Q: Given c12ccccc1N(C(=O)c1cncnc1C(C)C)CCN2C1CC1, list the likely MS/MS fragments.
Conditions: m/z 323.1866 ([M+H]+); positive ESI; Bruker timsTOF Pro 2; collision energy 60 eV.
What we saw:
STRONG [above 30% of base peak]:
207.0908 / 208.0853 / 223.0723 / 237.0892 [C14H11N3O+] / 251.1003
